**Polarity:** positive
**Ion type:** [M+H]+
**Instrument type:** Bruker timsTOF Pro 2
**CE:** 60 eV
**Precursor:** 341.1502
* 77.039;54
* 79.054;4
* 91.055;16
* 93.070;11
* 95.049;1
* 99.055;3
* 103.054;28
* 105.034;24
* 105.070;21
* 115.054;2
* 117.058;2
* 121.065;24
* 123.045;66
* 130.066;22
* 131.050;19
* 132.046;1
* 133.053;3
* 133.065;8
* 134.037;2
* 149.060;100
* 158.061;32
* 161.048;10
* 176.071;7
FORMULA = C19H20N2O4
SMILES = O=C(NCc1ccc2c(c1)OCCO2)N1CCc2ccc(O)cc2C1
